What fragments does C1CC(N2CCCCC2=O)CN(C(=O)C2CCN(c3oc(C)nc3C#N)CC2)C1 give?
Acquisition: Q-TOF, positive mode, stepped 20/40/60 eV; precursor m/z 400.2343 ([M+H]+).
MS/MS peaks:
up to 5%:
165.140 [C10H17N2+] 162.103 [C9H12N3+] 112.077 [C6H10NO+] 109.041 [C5H5N2O+] 100.076 [C5H10NO+] 82.066 [C5H8N+] 79.029 [C4H3N2+]
5 to 30%:
218.093 [C11H12N3O2+] 190.098 [C10H12N3O+] 183.150 [C10H19N2O+] 107.025 [C5H3N2O+]
over 30%:
400.235 [C21H30N5O3+] 84.081 [C5H10N+]
Ion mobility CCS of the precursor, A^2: 184.9
